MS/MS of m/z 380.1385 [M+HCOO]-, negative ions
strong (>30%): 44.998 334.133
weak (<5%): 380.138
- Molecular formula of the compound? C17H22ClN3O2
- Which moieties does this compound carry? lactam; urea; benzene ring; piperidine; aryl chloride
- Give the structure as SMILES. CC1CCCN(C(=O)NC2CC(=O)N(c3ccc(Cl)cc3)C2)C1
- Instrument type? Orbitrap ID-X
- Energy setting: 15% (normalized)
